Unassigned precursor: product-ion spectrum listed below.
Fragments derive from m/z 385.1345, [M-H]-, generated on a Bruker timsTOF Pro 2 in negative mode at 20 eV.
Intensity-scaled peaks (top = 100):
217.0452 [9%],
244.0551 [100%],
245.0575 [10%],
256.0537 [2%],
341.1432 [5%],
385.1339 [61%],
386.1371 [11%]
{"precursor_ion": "C19H21N4O3S-", "fragments": "341.1432 C18H21N4OS-, 244.0551 C12H10N3OS-, 217.0452 C11H9N2OS-", "formula": "C19H22N4O3S", "smiles": "CCC1(CNC(=O)Nc2nc(-c3ccc4c(c3)CCC(=O)N4)cs2)COC1"}
